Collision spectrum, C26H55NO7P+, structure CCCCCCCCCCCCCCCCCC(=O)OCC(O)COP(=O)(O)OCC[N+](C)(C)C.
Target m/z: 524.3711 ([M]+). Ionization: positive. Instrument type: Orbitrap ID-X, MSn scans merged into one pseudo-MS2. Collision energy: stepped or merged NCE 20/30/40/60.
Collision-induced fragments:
small peaks (≤ 5 %):
44.049 [C2H6N+], 56.049 [C3H6N+]
mid-size peaks (5–30 %):
45.033 [C2H5O+], 58.065 [C3H8N+], 60.081 [C3H10N+], 71.073 [C4H9N+], 524.371 [C26H55NO7P+]
big peaks (> 30 %):
86.096 [C5H12N+], 98.984 [H4O4P+], 104.107 [C5H14NO+], 125.000 [C2H6O4P+], 184.073 [C5H15NO4P+]
